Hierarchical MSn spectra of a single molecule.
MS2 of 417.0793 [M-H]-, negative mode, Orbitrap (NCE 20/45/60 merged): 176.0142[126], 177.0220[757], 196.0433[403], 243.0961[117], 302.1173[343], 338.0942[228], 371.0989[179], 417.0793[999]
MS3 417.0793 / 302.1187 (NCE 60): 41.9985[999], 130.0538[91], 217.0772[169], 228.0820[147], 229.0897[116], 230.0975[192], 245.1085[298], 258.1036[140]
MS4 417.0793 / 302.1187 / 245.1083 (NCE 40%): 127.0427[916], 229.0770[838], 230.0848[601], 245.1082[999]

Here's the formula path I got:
C19H18ClN4O3S-, minus CH4ClO2S gives C18H14N4O-
1. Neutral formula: C19H19ClN4O3S
2. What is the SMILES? c1(-c2[nH]ncc2C(=O)NC(C)c2cccc(NS(C)(=O)=O)c2)ccc(Cl)cc1
